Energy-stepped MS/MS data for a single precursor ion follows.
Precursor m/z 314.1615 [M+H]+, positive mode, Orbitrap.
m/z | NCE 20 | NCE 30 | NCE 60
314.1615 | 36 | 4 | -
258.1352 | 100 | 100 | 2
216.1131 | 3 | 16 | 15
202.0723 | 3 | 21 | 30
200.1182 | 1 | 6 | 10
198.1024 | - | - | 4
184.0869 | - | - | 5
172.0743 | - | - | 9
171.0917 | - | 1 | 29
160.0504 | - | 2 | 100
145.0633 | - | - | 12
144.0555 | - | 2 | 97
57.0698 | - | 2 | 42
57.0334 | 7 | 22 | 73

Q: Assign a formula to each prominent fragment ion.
258.1352 C13H16N5O+, 202.0723 C9H8N5O+, 171.0917 C11H11N2+, 57.0698 C4H9+, 57.0334 C3H5O+
Assigned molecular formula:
C16H19N5O2
Connectivity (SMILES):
CCC(=O)Nc1nonc1-c1nc2ccccc2n1CC(C)C
